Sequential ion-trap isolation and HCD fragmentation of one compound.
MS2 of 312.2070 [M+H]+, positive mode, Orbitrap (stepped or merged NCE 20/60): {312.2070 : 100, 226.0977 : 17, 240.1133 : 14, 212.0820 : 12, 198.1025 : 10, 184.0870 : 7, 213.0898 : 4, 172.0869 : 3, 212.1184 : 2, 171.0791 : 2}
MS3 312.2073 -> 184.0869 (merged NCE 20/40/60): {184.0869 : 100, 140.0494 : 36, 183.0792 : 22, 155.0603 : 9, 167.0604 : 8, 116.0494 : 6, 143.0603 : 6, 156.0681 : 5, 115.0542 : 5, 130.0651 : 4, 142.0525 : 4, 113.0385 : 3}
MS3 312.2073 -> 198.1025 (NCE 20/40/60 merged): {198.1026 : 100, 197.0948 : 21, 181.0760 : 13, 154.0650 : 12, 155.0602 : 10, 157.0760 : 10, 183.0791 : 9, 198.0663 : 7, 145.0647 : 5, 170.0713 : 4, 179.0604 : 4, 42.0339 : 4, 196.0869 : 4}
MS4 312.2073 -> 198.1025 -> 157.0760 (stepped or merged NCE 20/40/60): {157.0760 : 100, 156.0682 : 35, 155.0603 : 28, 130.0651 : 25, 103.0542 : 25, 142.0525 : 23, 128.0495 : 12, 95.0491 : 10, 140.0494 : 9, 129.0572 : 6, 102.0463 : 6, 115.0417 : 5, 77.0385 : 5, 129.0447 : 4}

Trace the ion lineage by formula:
C19H26N3O+ -(C8H16O)-> C11H10N3+
C19H26N3O+ -(C7H14O)-> C12H12N3+ -(C2H3N)-> C10H9N2+
1. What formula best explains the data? C19H25N3O
2. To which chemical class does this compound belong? 3-pyridinecarbonitriles
3. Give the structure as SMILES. CCCCc1c(CCCCC)nc(N)c(C#N)c1-c1ccco1
